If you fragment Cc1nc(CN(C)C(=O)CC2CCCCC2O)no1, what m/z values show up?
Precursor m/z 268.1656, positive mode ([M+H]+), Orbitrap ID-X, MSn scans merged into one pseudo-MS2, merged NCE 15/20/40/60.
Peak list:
44.0494:977[C2H6N+] 55.0542:58[C4H7+] 67.0541:208[C5H7+] 79.0540:81[C6H7+] 81.0697:244[C6H9+] 86.0711:66[C3H8N3+] 93.0697:39[C7H9+] 95.0853:483[C7H11+] 123.0802:74[C8H11O+] 128.0815:999[C5H10N3O+] 141.0907:21[C8H13O2+] 250.1550:922[C13H20N3O2+] 268.1655:285[C13H22N3O3+]
